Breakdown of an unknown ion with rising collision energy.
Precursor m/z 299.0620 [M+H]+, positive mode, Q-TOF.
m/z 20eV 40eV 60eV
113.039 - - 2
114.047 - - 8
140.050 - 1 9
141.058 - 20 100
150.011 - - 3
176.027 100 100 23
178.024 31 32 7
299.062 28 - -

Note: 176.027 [C10H7ClN+] is the top peak at low CE, replaced by 141.058 [C10H7N+] once the energy is high.
Fragments: 176.027 C10H7ClN+; 141.058 C10H7N+
Formula: C13H15ClN2O2S
Smiles: CS(=O)(=O)CCNCc1ccc(Cl)c2cccnc12
Name: [(5-chloroquinolin-8-yl)methyl](2-methanesulfonylethyl)amine
